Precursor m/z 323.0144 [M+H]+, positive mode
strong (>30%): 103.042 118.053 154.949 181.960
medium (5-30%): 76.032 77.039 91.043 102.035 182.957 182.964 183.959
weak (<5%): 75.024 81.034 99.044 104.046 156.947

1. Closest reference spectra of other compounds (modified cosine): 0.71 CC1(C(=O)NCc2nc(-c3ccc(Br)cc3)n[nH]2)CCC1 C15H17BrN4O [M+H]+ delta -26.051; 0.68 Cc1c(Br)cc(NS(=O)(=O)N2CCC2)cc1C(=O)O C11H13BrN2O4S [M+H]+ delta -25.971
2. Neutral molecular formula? C12H11BrN4O2
3. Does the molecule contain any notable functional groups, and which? carboxylic acid; benzene ring; aryl bromide
4. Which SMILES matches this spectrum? c1(Br)ccc(-c2nnn(C(C(=O)O)C3CC3)n2)cc1
5. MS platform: Bruker timsTOF Pro 2
6. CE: 60 eV
7. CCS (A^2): 168.4
